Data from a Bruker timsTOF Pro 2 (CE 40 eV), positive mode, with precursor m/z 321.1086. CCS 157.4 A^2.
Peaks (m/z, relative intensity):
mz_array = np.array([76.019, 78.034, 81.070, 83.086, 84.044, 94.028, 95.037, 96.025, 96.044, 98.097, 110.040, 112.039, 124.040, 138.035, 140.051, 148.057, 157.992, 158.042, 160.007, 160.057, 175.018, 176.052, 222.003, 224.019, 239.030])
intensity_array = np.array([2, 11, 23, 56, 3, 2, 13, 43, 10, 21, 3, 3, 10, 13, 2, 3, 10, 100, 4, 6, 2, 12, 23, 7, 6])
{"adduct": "[M+H]+", "formula": "C13H18F2N2O3S", "name": "2-(2,2-difluoroethoxy)-3-[(2,2-dimethylpyrrolidin-1-yl)sulfonyl]pyridine", "smiles": "CC1(C)CCCN1S(=O)(=O)c1cccnc1OCC(F)F"}
